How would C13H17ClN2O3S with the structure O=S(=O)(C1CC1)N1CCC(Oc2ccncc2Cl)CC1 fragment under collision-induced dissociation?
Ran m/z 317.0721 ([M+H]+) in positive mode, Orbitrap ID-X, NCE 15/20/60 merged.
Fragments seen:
1) [41.0385,10%] C3H5+
2) [55.0540,10%] C4H7+
3) [68.0491,2%] C4H6N+
4) [82.0648,6%] C5H8N+
5) [83.0726,3%] C5H9N+
6) [84.0804,7%] C5H10N+
7) [96.0804,3%]
8) [105.0001,12%] C3H5O2S+
9) [124.1118,5%]
10) [130.0052,77%] C5H5ClNO+
11) [134.0268,46%] C4H8NO2S+
12) [188.0739,100%] C8H14NO2S+
13) [233.9988,3%]
14) [317.0720,11%] C13H18ClN2O3S+
